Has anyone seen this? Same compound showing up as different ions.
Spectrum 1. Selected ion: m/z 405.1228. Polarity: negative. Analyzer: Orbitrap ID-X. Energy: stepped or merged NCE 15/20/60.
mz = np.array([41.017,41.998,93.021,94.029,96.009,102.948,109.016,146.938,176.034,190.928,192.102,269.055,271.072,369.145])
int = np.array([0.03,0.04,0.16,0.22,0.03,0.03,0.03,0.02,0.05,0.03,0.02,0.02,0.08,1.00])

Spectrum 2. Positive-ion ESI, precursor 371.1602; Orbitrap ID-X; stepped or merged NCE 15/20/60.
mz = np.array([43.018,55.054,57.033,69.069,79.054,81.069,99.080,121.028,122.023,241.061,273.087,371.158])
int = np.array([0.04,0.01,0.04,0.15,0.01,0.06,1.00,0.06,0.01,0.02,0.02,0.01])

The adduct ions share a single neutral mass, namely 370.1534 from 405.1228 as [M+Cl]-, 370.1529 from 371.1602 as [M+H]+.
{"formula": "C20H22N2O5", "fragments": "from the [M+H]+ precursor, 121.028 C7H5O2+; 99.080 C6H11O+; 81.069 C6H9+; 69.069 C5H9+; 57.033 C3H5O+", "smiles": "COC(=O)c1ccc(NC(=O)c2ccnc(OCC3CCOCC3)c2)cc1"}
